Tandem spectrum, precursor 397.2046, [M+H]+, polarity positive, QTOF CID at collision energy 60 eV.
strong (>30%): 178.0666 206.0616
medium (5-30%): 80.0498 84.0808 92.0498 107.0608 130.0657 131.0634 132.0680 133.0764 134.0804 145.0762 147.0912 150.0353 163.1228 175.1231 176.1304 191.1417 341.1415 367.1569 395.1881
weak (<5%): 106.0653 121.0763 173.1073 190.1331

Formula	C22H25FN4O2
Smiles	O=C(NCc1ccnc(N2CCCCC2)c1)c1cc(N2CCCC2=O)ccc1F
